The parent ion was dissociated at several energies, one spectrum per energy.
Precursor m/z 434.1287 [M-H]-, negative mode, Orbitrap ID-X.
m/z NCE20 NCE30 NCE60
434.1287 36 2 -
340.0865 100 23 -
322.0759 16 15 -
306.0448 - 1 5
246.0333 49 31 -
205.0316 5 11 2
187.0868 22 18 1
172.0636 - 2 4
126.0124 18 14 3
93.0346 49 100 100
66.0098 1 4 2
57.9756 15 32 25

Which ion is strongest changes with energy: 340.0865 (C16H14N5O2S-) at the low end, 93.0346 (C6H5O-) at the high end.
State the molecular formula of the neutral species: C22H21N5O3S. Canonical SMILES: Cc1c(C(=O)CSc2n[nH]c(COc3ccccc3)n2)c(=O)n(-c2ccccc2)n1C.
